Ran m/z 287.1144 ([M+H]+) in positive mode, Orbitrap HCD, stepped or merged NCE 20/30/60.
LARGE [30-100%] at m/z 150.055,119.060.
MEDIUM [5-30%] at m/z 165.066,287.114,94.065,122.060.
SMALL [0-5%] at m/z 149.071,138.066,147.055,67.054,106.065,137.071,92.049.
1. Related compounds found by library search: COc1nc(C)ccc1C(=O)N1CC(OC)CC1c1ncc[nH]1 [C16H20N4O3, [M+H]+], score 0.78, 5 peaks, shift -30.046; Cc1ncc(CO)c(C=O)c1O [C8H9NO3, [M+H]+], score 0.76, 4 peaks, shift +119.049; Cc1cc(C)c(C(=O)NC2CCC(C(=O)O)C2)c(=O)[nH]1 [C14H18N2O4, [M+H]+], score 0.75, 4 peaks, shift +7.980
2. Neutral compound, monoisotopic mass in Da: 286.1066
3. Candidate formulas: C7H20ClN6O2P (-0.9 ppm), C13H22Cl2F2 (+1.6 ppm), C14H14N4O3 (+1.9 ppm), C13H19ClN2O3 (-4.5 ppm); 16 CHNOPSFCl formulas within 5 ppm
4. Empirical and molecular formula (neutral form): C14H14N4O3
5. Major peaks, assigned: 165.066 C8H9N2O2+; 150.055 C8H8NO2+; 149.071 C8H9N2O+; 147.055 C8H7N2O+; 138.066 C6H8N3O+; 122.060 C7H8NO+; 119.060 C7H7N2+; 94.065 C6H8N+
